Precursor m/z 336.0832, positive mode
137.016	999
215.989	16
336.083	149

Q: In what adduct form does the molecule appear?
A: [M+H]+
Q: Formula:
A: C15H17N3O2S2
Q: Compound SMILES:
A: Cc1cc(C)c(S(=O)(=O)NCc2cn3ccsc3n2)c(C)c1
Q: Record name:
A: N-({imidazo[2,1-b][1,3]thiazol-6-yl}methyl)-2,4,6-trimethylbenzene-1-sulfonamide
Q: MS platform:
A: Orbitrap ID-X
Q: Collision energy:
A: 20% (normalized)
